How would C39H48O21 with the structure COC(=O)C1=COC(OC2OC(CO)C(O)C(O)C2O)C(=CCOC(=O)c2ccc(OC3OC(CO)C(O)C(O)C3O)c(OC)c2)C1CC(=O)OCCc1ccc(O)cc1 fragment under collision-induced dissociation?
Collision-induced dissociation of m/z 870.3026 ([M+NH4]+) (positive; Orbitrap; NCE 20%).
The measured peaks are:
121.0648 (100)[C8H9O+] 151.0391 (66)[C8H7O3+] 313.0934 (4)[C14H17O8+] 181.0497 (3)[C9H9O4+] 437.1251 (3)[C24H21O8+] 271.0978 (2)[C16H15O4+] 295.0826 (2)[C14H15O7+] 223.0607 (2)[C11H11O5+]
